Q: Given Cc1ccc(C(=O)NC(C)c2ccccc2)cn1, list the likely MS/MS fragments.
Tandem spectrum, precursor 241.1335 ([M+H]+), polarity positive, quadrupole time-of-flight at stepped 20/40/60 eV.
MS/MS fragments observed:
dominant (above 30% of base peak): 241.134 [C15H17N2O+], 137.071 [C7H9N2O+]
intermediate (5-30%): 94.066 [C6H8N+], 92.050 [C6H6N+], 122.060 [C7H8NO+]
minor (below 5%): 78.034 [C5H4N+], 105.070 [C8H9+], 120.045 [C7H6NO+], 110.061, 77.039 [C6H5+]
Collision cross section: 164.1
